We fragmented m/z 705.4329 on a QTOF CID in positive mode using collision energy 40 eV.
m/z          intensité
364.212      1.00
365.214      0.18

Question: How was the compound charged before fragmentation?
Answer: [2M+Na]+
Question: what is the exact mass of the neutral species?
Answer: 341.2216
Question: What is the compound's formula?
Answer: C19H27N5O
Question: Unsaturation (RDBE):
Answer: 9
